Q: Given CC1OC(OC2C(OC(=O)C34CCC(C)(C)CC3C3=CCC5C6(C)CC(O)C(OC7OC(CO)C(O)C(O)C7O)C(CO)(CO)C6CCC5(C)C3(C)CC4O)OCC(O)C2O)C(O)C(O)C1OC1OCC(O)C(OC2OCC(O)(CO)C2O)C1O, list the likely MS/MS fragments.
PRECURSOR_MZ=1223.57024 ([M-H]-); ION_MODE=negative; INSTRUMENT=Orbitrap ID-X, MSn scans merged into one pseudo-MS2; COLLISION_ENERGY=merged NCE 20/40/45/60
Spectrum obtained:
71.01354 46 C3H3O2-
85.02947 100 C4H5O2-
89.02422 36 C3H5O3-
101.02413 38 C4H5O3-
113.02435 81 C5H5O3-
131.03488 54 C5H7O4-
143.03498 34 C6H7O4-
337.11418 29 C13H21O10-
